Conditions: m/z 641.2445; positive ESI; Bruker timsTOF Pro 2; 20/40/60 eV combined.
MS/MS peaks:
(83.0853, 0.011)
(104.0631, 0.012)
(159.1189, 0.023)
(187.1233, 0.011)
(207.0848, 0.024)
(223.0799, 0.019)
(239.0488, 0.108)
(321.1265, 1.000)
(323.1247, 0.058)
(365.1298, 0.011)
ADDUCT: [2M+H]+
NEUTRAL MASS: 320.1195
FORMULA: C16H20N2O3S
PRECURSOR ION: C32H41N4O6S2+
GROUPS: sulfone; benzene ring
SMILES: Cc1nonc1CS(=O)(=O)c1ccc(C2CCCCC2)cc1
